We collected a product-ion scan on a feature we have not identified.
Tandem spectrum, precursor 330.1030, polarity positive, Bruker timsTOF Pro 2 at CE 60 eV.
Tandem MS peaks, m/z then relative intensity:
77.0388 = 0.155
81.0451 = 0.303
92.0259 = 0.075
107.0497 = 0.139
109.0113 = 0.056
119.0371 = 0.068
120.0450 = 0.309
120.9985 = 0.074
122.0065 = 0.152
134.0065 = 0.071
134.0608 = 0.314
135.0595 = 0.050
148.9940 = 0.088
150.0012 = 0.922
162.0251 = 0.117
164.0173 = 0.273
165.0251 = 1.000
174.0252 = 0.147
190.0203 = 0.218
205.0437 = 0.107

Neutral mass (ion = [M+H]+): 330.1030 - 1.0073 = 329.0957 Da.
64 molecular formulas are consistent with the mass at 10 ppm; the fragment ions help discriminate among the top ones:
C12H16FN5O3S -0.2 ppm, 100%
C15H15N5O2S +3.3 ppm, 100%
C12H19N5O2S2 -7.0 ppm, 100%
NOTE: C15H15N5O2S and C12H19N5O2S2 tie on coverage -> reporting C15H15N5O2S (+3.3 ppm, RDBE 11)
Product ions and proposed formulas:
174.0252 C9H6N2S+, loss of C6H10N3O2
120.0450 C7H6NO+, loss of C8H10N4OS
107.0497 C7H7O+, loss of C8H9N5OS
81.0451 C4H5N2+, loss of C11H11N3O2S
77.0388 C6H5+, loss of C9H11N5O2S; phenyl
Annotated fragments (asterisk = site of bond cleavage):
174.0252 *c1ccc(Nc2nc(*)cs2)cc1
120.0450 *Nc1ccc(OC)cc1
107.0497 *c1ccc(OC)cc1
81.0451 *Cc1ncc[nH]1
Here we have N-[(1H-imidazol-2-yl)methyl]-2-[(4-methoxyphenyl)amino]-1,3-thiazole-4-carboxamide, C15H15N5O2S, whose SMILES is c1(OC)ccc(Nc2nc(C(=O)NCc3ncc[nH]3)cs2)cc1.
